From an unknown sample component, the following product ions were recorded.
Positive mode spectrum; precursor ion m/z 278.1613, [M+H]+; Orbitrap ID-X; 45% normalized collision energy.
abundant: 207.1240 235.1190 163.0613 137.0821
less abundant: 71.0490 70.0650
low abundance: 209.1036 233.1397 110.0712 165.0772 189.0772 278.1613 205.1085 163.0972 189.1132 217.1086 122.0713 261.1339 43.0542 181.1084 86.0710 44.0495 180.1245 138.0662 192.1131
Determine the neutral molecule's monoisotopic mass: 277.1539. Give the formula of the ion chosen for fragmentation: C13H20N5O2+. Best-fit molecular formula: C13H19N5O2. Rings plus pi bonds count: 7. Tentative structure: O=C(Nc1cnc(N2CCNCC2)nc1)C1CCCO1.
